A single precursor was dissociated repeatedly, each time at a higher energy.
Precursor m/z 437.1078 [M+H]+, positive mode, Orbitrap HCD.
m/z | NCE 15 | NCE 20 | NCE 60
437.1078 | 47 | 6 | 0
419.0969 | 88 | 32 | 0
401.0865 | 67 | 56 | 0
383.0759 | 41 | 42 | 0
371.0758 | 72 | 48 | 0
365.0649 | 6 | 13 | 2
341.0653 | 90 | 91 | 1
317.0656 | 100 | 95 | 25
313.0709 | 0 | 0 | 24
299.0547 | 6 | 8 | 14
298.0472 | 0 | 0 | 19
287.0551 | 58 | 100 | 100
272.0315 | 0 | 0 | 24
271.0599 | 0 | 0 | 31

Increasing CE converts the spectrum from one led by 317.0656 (C16H13O7+) to one led by 287.0551 (C15H11O6+).
{"fragments": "419.0969 C20H19O10+, 401.0865 C20H17O9+, 383.0759 C20H15O8+, 371.0758 C19H15O8+, 365.0649 C20H13O7+, 341.0653 C18H13O7+, 317.0656 C16H13O7+, 313.0709 C17H13O6+", "formula": "C20H20O11", "np_class": "Shikimates and Phenylpropanoids; Xanthones; Plant xanthones", "name": "7-O-Methylmangiferin", "smiles": "COc1cc2c(=O)c3c(O)c(C4OC(CO)C(O)C(O)C4O)c(O)cc3oc2cc1O"}
